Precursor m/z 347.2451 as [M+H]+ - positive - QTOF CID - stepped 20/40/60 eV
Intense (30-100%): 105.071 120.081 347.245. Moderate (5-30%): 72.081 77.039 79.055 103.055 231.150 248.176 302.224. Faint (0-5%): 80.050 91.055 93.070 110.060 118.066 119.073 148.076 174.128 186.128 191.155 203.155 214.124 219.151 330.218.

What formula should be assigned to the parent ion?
C19H31N4O2+
Which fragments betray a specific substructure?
77.039 = phenyl, 72.081 = valine immonium
Which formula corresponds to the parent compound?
C19H30N4O2
Assigned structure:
CC(C)C(N)C(=O)NCc1cccc(CN2CCCC(C(N)=O)C2)c1
